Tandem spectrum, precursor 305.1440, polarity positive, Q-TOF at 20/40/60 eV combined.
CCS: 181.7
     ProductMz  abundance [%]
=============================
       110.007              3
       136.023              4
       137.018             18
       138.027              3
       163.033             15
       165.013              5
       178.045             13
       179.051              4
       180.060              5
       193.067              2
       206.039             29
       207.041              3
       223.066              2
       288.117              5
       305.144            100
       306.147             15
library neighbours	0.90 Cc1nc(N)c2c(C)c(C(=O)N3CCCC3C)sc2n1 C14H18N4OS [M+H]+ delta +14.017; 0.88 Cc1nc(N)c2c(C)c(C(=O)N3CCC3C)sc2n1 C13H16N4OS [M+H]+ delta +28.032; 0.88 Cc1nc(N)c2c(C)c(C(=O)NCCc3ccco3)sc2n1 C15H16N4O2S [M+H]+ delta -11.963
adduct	[M+H]+
neutral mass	304.1358
formula	C15H20N4OS
smiles	Cc1nc(N)c2c(C)c(C(=O)NCCCC3CC3)sc2n1
